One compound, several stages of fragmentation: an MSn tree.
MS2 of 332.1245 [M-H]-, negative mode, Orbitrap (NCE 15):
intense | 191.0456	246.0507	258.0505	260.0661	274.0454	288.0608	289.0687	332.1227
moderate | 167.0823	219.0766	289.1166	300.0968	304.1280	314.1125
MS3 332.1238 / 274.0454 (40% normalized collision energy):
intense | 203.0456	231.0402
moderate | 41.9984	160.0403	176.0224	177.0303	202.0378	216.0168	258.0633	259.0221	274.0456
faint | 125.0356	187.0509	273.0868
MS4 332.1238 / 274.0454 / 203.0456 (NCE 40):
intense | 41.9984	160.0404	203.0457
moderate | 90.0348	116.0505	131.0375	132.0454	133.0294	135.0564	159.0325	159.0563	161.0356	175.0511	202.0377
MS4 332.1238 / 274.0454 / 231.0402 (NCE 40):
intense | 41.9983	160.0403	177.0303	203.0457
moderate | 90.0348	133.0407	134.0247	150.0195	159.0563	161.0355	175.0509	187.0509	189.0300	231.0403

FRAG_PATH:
C16H18N3O5-, minus C4H10 gives C12H8N3O5-, minus C2HNO2 gives C10H7N2O3-
C16H18N3O5-, minus C4H10 gives C12H8N3O5-, minus CHNO gives C11H7N2O4-
1. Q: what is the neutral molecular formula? C16H19N3O5
2. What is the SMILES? COC1=Cc2c(nc3n(c2=O)C(C)C(=O)NC3(O)C(C)C)OC=C1
